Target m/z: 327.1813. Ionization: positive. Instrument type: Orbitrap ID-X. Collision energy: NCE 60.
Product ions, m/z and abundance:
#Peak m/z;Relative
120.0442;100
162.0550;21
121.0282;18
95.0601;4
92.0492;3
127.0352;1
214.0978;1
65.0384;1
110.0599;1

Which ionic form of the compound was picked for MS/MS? [M+H]+
Composition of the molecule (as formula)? C18H22N4O2
Structural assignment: c1c(C2CCCN(C(=O)c3ccc(NC(C)=O)cc3)C2)cnn1C
